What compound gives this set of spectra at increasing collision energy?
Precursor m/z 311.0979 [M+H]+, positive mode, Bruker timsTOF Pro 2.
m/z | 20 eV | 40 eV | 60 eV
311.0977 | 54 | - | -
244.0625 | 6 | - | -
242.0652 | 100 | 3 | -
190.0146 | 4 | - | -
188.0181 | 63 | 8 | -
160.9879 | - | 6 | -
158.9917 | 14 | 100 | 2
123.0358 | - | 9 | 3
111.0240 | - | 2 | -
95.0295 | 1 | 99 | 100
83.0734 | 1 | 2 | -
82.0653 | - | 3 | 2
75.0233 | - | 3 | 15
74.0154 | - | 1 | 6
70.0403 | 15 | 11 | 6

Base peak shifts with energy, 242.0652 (C11H13FNO2S+) first, then 95.0295 (C6H4F+) at the top of the ramp.
{"fragments": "242.0652 C11H13FNO2S+; 188.0181 C7H7FNO2S+; 158.9917 C6H4FO2S+; 95.0295 C6H4F+; 75.0233 C6H3+; 70.0403 C2H4N3+", "formula": "C13H15FN4O2S", "smiles": "O=S(=O)(c1ccc(F)cc1)N1CCC(n2cncn2)CC1"}
